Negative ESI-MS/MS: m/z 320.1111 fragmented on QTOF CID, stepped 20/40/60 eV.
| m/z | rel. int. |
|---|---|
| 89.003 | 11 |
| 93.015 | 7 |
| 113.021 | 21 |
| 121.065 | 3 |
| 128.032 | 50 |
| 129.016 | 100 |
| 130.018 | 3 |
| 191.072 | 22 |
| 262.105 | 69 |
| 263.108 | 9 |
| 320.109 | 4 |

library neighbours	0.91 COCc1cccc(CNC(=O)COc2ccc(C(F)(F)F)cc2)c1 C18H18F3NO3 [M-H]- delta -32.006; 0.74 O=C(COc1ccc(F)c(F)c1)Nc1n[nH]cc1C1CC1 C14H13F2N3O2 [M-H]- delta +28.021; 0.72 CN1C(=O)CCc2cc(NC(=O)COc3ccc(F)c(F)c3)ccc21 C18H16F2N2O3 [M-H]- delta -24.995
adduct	[M-H]-
formula	C17H17F2NO3
smiles	COCc1cccc(CNC(=O)COc2cc(F)cc(F)c2)c1
